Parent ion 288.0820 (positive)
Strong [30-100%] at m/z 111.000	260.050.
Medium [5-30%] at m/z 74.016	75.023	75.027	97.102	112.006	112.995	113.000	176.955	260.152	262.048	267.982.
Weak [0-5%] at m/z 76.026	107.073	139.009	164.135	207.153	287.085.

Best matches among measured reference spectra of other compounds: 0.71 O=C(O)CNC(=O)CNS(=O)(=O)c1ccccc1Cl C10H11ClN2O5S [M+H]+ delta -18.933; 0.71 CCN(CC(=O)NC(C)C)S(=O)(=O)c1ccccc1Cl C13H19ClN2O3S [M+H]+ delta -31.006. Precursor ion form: [M+H-H2O]+. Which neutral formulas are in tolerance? C13H20ClNO3S (+0.2 ppm), C7H21ClN5O2PS (+3.5 ppm), C9H19ClF2N3O2P (-6.1 ppm), C14H15N3O3S (+6.1 ppm), C9H22Cl2N3O2P (+8.6 ppm); 53 CHNOPSFCl formulas within 10 ppm. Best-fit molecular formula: C13H20ClNO3S. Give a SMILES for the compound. CC(C)(C)C(CCO)NS(=O)(=O)c1cccc(Cl)c1. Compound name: 3-chloro-N-(1-hydroxy-4,4-dimethylpentan-3-yl)benzene-1-sulfonamide. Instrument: Bruker timsTOF Pro 2. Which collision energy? stepped 20/40/60 eV. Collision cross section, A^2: 159.9.
